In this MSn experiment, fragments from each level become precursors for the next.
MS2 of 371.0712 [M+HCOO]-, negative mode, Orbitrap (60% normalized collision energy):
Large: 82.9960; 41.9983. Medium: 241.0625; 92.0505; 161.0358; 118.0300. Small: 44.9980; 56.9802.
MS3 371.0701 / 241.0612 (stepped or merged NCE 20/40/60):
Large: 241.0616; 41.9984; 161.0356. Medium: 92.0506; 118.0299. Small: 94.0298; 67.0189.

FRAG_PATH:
C18H15N2O5S-, minus C5H6O2S gives C13H9N2O3-
formula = C17H14N2O3S
smiles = O=C(NCc1ccco1)c1cccc(NC(=O)c2cccs2)c1
